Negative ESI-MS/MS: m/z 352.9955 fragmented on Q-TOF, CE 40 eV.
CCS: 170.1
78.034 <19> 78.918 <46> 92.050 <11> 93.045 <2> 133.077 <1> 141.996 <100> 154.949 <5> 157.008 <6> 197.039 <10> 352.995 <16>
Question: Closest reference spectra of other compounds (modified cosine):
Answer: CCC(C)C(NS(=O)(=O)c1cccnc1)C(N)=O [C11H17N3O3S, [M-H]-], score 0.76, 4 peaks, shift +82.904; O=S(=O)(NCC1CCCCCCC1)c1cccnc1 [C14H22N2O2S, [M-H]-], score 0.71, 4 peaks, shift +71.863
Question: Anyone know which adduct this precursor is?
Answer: [M-H]-
Question: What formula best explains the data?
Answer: C14H15BrN2O2S
Question: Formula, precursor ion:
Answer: C14H14BrN2O2S-
Question: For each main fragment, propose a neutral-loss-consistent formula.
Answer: 197.039 C8H9N2O2S-; 157.008 C5H5N2O2S-; 141.996 C5H4NO2S-; 78.918 Br-; 78.034 C5H4N-
Question: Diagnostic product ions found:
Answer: 78.918 = bromide
Question: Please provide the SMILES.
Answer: CC(C)(NS(=O)(=O)c1cccnc1)c1ccc(Br)cc1
